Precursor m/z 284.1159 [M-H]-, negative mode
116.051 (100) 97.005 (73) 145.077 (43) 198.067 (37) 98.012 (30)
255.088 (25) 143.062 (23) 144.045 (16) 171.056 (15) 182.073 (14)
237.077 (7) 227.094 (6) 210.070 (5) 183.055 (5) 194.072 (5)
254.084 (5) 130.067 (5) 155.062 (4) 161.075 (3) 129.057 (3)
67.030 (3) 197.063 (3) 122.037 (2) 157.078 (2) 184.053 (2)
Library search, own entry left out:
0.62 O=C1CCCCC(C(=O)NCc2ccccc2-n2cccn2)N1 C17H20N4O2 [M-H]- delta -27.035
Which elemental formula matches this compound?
C14H15N5O2
Assigned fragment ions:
255.088 C13H11N4O2-; 198.067 C11H8N3O-; 171.056 C10H7N2O-; 145.077 C9H9N2-; 144.045 C9H6NO-; 143.062 C9H7N2-; 116.051 C8H6N-; 97.005 C3HN2O2-
Top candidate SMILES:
O=C1NCC(C(=O)NCc2ccccc2-n2cccn2)N1
Instrument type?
Bruker timsTOF Pro 2
Which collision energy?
40 eV
